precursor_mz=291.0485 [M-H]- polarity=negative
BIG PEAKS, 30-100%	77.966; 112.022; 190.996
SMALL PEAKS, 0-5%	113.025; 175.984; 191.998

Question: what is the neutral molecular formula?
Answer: C10H16N2O4S2
Question: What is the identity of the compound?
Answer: (2S)-2-(2-ethyl-1,3-thiazole-5-sulfonamido)-3-methylbutanoic acid
Question: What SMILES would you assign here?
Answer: CCc1ncc(S(=O)(=O)NC(C(=O)O)C(C)C)s1
Question: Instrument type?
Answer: Bruker timsTOF Pro 2
Question: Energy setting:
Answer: 40 eV
Question: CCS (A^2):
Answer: 161.8
